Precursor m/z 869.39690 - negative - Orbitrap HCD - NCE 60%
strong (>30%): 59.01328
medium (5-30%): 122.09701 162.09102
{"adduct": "[M+HCOO]-", "neutral_mass": "824.3996", "formula": "C46H56N4O10", "fragments": "122.09701 C8H12N-; 59.01328 C2H3O2-", "diagnostic_ions": "59.01328 = acetate or sugar cross-ring ion", "rdbe": "21", "name": "vincristine", "smiles": "O=C(OC)C1(c2cc3c(cc2OC)N(C=O)C2C(O)(C(=O)OC)C(OC(C)=O)C4(CC)C=CCN5CCC32C54)CC2CN(CCc3c1[nH]c1ccccc31)CC(O)(CC)C2", "main_genus": "Catharanthus"}
